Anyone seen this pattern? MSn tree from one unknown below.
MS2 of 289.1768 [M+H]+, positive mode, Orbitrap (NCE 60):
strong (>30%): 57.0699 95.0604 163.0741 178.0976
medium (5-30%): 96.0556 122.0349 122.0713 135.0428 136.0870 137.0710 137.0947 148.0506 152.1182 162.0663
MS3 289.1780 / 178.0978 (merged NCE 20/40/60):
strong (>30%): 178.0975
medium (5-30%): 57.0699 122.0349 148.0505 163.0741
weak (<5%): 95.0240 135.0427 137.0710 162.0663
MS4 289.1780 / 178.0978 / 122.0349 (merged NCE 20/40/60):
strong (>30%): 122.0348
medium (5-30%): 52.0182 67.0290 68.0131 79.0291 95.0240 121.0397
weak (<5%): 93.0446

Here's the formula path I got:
C14H21N6O+, minus C5H9N3 gives C9H12N3O+, minus C4H8 gives C5H4N3O+
Formula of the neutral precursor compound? C14H20N6O
Structure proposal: Cn1cc(CNC(=O)Nc2cnc(C(C)(C)C)nc2)cn1
